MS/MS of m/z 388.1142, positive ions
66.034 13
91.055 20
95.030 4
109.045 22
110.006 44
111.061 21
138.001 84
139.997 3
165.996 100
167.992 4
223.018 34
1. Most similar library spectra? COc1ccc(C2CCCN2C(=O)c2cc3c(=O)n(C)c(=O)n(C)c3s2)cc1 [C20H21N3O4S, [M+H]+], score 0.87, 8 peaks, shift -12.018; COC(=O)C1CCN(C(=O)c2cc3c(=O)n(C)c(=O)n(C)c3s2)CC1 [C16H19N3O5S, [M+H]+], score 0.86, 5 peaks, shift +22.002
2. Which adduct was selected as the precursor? [M+H]+
3. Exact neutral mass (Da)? 387.1064
4. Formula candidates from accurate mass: C16H19F2N3O4S (+1.3 ppm), C16H22NO8P (-3.6 ppm), C14H25Cl2FN3O2P (+6.1 ppm); 141 CHNOPSFCl formulas within 10 ppm
5. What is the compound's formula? C16H19F2N3O4S
6. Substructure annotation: amide; alcohol; thiophene; pyrimidine
7. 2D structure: Cn1c(=O)c2cc(C(=O)NCC3(O)CCC(F)(F)CC3)sc2n(C)c1=O
8. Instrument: Bruker timsTOF Pro 2
9. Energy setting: 60 eV
10. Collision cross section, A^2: 191.6
